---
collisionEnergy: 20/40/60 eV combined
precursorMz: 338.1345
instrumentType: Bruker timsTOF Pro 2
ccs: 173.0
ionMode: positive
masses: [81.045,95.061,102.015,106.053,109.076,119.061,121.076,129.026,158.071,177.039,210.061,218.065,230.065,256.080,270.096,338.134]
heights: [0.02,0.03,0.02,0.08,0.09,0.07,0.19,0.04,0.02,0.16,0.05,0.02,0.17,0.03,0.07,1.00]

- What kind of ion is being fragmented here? [M+H]+
- Which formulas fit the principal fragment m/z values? 230.065 C8H7F3N5+, 121.076 C7H9N2+, 109.076 C6H9N2+
- So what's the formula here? C14H14F3N7
- What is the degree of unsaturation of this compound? 10
- Compound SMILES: Cc1cc(N2CCC(c3ncc[nH]3)C2)n2nc(C(F)(F)F)nc2n1
